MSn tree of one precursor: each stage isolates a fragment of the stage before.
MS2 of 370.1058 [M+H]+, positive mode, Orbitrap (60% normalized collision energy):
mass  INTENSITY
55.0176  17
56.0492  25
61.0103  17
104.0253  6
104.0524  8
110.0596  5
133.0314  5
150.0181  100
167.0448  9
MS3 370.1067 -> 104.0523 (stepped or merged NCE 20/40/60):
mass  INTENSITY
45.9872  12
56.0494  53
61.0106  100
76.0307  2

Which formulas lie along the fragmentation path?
C15H20N3O6S+ -(C11H10N2O6)-> C4H10NS+
Q: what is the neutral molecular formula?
C15H19N3O6S
Compound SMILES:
CSCCC(NC(=O)CCNC(=O)c1ccc([N+](=O)[O-])cc1)C(=O)O
